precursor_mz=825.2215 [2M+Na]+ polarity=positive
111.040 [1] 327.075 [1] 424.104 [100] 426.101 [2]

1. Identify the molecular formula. C18H19N5O4S
2. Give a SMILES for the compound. Cc1ccc(S(=O)(=O)N(C)c2ccc(C(=O)NCc3n[nH]c(=O)[nH]3)cc2)cc1
3. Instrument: Bruker timsTOF Pro 2
4. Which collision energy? stepped 20/40/60 eV
5. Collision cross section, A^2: 275.4
